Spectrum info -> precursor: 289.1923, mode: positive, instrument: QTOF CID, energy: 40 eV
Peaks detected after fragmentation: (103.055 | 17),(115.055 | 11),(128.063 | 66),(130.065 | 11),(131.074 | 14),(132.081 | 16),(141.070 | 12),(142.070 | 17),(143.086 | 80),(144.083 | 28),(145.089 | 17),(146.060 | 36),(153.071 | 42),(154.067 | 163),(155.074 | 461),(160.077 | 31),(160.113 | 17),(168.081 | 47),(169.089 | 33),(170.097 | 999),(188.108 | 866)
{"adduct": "[M+H]+", "neutral_mass": "288.1838", "precursor_ion": "C17H25N2O2+", "fragments": "188.108 C12H14NO+, 170.097 C12H12N+, 155.074 C11H9N+", "formula": "C17H24N2O2", "rdbe": "7", "groups": "amide; methoxy; aniline nitrogen; benzene ring; pyrrolidine", "smiles": "COCC1CCN1C(=O)c1cc(C)ccc1N1CCCC1"}
